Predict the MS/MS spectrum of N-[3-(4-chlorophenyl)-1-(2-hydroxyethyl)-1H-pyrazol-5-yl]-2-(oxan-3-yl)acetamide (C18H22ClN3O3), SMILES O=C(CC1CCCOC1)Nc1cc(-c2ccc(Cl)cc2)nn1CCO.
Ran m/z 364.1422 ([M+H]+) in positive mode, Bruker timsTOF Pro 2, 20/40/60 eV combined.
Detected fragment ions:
large [>30%] | 364.1424,238.0746
medium [5-30%] | 171.1022,194.0485,81.0703,220.0642,127.0759,109.0653,85.0286
small [<5%] | 83.0494,79.0549,177.0227,99.0445,185.0958
